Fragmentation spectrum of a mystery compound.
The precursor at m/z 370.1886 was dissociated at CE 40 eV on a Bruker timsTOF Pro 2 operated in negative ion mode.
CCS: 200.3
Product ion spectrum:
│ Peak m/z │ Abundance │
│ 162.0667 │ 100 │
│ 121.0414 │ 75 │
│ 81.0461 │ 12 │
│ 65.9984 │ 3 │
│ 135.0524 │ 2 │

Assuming [M-H]-, subtracting the adduct gives 370.1886 + 1.0073 = 371.1959 Da for the neutral.
49 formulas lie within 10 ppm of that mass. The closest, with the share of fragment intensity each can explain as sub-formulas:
C10H27FN9O3P +0.1 ppm, 100%
C19H25N5O3 +0.4 ppm, 100%
C16H26FN5O4 -2.7 ppm, 100%
C13H26N9O2P +3.1 ppm, 100%
C17H30N3O4P -4.1 ppm, 100%
Rather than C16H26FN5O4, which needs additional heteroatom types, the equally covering C19H25N5O3 is selected (+0.4 ppm, RDBE 10).
Fragment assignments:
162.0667 C8H8N3O-, loss of C11H16N2O2
121.0414 C6H5N2O-, loss of C13H19N3O2
81.0461 C4H5N2-, loss of C15H19N3O3
Each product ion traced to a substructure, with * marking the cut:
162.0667 *c1cc(Cn2cc(C)cn2)on1
81.0461 *n1cc(C)cn1
We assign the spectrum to 5-[(4-methyl-1H-pyrazol-1-yl)methyl]-N-{1-[(prop-2-en-1-yl)carbamoyl]cyclohexyl}-1,2-oxazole-3-carboxamide, formula C19H25N5O3, SMILES C=CCNC(=O)C1(NC(=O)c2cc(Cn3cc(C)cn3)on2)CCCCC1.
